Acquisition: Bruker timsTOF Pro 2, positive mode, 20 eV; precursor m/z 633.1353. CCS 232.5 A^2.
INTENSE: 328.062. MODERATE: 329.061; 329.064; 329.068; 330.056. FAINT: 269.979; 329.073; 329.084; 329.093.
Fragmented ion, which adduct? [2M+Na]+. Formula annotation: C15H15NO4S. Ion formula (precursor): C30H30N2NaO8S2+. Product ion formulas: 328.062 C15H15NNaO4S+.
